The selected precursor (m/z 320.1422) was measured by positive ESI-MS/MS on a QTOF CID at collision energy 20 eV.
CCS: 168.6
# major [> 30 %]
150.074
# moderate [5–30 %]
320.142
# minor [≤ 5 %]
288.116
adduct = [M+H]+
neutral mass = 319.1344
formula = C13H19F2N3O4
precursor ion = C13H20F2N3O4+
smiles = COC1(c2nnc(CN3CCOCC(F)(F)C3)o2)CCOC1
